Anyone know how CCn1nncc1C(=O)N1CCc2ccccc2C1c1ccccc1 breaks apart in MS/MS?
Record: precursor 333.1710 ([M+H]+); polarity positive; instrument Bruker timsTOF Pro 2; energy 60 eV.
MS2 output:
    91.0547; 0.83 C7H7+
    103.0547; 0.31 C8H7+
    115.0546; 1.00 C9H7+
    117.0578; 0.23 C8H7N+
    130.0657; 0.67 C9H8N+
    132.0810; 0.21 C9H10N+
    165.0704; 0.31 C13H9+
    178.0782; 0.98 C14H10+
